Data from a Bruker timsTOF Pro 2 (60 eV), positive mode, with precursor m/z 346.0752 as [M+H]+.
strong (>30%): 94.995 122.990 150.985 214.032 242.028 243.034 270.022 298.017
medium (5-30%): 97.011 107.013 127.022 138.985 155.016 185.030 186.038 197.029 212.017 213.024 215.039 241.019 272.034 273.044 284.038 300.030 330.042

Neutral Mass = 345.0671
Precursor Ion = C17H16NO5S+
Fragments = 330.042 C16H12NO5S+, 300.030 C15H10NO4S+, 298.017 C15H8NO4S+, 273.044 C14H11NO3S+, 270.022 C14H8NO3S+, 242.028 C13H8NO2S+, 186.038 C11H8NS+, 107.013 C6H3O2+
Formula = C17H15NO5S
Rdbe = 11
Groups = ester; methoxy; benzene ring; furan; thiazole
Smiles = COC(=O)c1coc(-c2csc(-c3ccc(OC)c(OC)c3)n2)c1
